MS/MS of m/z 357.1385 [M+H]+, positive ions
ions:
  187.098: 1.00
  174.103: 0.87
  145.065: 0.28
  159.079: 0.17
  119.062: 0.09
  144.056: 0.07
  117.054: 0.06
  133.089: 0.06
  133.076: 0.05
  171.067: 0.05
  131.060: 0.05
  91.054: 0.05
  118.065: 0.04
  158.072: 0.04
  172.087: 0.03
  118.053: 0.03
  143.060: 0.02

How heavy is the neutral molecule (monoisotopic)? 356.1307
Formulas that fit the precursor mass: C18H20N4O2S (+1.5 ppm), C13H23F6O2P (-7.8 ppm), C15H30ClO3PS (-8.3 ppm), C16H30Cl2O2S (-8.8 ppm), C17H19F3N2O3 (-10.0 ppm); 84 CHNOPSFCl formulas within 10 ppm
Suggest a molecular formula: C18H20N4O2S
Fingerprint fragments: 91.054 = benzyl/tropylium
From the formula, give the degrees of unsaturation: 11
Structure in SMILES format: CC(c1ccc(-n2cncn2)cc1)N(C)S(=O)(=O)Cc1ccccc1
MS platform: Bruker timsTOF Pro 2
Energy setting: 60 eV
CCS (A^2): 193.8
